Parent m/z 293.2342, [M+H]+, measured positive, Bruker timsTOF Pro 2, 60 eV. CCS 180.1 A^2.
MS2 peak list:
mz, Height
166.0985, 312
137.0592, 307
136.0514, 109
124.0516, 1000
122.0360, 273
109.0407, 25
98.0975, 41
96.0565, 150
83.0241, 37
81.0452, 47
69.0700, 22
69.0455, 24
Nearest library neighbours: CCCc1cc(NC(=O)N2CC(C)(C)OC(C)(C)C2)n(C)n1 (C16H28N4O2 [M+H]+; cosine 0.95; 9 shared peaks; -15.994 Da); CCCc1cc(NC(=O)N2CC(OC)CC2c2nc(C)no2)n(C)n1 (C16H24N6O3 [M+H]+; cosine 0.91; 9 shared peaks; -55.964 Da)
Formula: C16H28N4O
Assigned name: 4-ethyl-N-(1-methyl-3-propyl-1H-pyrazol-5-yl)azepane-1-carboxamide
Structure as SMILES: CCCc1cc(NC(=O)N2CCCC(CC)CC2)n(C)n1
